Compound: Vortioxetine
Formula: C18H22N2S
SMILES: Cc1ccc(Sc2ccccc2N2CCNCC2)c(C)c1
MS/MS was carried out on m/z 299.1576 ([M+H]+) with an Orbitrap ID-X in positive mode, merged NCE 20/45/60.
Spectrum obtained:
Strong [> 30 %]:
109.011 / 150.037 / 299.158
Medium [5–30 %]:
44.050 / 117.057 / 118.065 / 120.081 / 136.022
